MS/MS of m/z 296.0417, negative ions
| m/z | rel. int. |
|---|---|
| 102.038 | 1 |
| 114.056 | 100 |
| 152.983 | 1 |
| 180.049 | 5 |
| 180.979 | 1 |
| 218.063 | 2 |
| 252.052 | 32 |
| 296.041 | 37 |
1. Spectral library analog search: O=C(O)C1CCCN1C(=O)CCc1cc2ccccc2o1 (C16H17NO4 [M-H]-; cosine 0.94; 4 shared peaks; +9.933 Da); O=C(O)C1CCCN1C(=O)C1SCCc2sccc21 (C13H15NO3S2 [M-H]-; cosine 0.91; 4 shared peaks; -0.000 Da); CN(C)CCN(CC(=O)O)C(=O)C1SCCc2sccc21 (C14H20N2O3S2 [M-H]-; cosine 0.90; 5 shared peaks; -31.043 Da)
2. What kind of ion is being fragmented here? [M-H]-
3. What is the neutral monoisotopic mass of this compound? 297.0493
4. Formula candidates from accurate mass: C13H15NO3S2 (-1.2 ppm), C12H11NO8 (+1.7 ppm), C7H11F4NO7 (+6.1 ppm), C13H12FNO4S (+6.3 ppm), C16H6F3N3 (-8.1 ppm); 49 CHNOPSFCl formulas within 10 ppm
5. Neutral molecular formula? C13H15NO3S2
6. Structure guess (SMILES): S1CCc2sccc2C1C(=O)N(CC(=O)O)C1CC1
7. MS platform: Bruker timsTOF Pro 2
8. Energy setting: 20 eV
9. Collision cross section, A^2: 167.1
